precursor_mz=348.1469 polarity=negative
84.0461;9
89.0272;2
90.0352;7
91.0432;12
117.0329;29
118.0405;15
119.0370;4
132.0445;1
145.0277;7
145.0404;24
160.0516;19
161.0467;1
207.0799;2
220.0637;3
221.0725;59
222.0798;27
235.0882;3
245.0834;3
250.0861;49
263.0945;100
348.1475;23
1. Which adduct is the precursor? [M-H]-
2. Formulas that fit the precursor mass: C19H19N5O2 (+0.9 ppm), C13H26F3NO4S (+2.0 ppm), C19H27NOS2 (+2.2 ppm), C18H23NO6 (+4.7 ppm); 54 CHNOPSFCl formulas within 10 ppm
3. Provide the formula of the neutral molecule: C19H19N5O2
4. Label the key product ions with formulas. 263.0945 C15H11N4O-, 160.0516 C8H6N3O-, 117.0329 C8H5O-
5. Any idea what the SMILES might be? n1n[nH]c2c(C(=O)NC(CN3CCCC3=O)c3ccccc3)cccc12
6. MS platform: Bruker timsTOF Pro 2
7. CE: 40 eV
8. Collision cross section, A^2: 185.8
